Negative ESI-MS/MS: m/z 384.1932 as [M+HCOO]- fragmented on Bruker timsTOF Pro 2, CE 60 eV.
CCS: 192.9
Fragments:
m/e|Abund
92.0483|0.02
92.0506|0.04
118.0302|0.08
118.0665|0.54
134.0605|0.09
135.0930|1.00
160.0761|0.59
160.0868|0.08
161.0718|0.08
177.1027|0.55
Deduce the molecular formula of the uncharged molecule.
C20H25N3O2
Structure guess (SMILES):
c1cc(C(C)NC(=O)NC(C)c2cccc(NC(C)=O)c2)ccc1C
